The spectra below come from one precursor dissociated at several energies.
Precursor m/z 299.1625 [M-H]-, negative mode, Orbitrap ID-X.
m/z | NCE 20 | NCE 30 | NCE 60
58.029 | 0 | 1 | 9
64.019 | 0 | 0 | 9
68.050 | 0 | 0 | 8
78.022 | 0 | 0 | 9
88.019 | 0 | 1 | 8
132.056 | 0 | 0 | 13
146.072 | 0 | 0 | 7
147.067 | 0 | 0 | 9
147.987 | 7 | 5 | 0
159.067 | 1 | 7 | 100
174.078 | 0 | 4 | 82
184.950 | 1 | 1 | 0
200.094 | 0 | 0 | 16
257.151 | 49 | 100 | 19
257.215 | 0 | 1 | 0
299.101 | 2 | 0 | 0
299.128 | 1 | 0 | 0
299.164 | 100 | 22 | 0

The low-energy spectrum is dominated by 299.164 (C15H19N6O-), the high-energy spectrum by 159.067 (C8H7N4-).
1. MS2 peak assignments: 257.151 C13H17N6-; 200.094 C10H10N5-; 174.078 C8H8N5-; 159.067 C8H7N4-
2. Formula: C15H20N6O
3. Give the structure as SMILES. CC(=O)N1CCC(Nc2ccc3nnc(C4CC4)n3n2)CC1
